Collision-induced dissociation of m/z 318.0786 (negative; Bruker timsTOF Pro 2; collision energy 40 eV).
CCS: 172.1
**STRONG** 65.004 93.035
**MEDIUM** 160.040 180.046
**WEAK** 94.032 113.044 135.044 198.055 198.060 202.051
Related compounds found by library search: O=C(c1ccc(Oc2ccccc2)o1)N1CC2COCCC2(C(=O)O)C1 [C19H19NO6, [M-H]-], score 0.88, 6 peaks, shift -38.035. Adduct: [M-H]-. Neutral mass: 319.0856. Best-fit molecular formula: C16H14FNO5. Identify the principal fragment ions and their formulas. 180.046 C9H7FNO2-; 160.040 C9H6NO2-; 93.035 C6H5O-. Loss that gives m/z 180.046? C7H6O3. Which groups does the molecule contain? carboxylic acid; amide; benzene ring; pyrrolidine; furan. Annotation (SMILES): O=C(c1ccc(Oc2ccccc2)o1)N1CCC(F)(C(=O)O)C1.
